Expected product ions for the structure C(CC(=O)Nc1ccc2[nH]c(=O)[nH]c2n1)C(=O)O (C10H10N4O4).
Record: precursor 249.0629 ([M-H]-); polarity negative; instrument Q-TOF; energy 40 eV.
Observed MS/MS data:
mass: [99.0082, 106.0401, 107.0244, 121.0522, 122.0357, 148.0396, 149.0469, 175.0264]
y: [6, 6, 5, 4, 59, 8, 100, 2]
assignment: ["C4H3O3-", "C5H4N3-", null, "C5H5N4-", null, null, "C6H5N4O-", "C7H3N4O2-"]
